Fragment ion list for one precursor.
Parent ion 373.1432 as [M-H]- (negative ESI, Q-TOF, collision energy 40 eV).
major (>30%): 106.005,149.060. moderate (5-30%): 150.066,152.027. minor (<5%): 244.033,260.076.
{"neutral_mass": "374.1510", "precursor_ion": "C19H22ClN4O2-", "fragments": "152.027 C8H7ClN-; 106.005 C4N3O-", "formula": "C19H23ClN4O2", "rdbe": "10", "groups": "tertiary amine; nitrile; benzene ring; morpholine; aryl chloride", "smiles": "CC(C)c1nc(C#N)c(NCC(c2ccccc2Cl)N2CCOCC2)o1"}
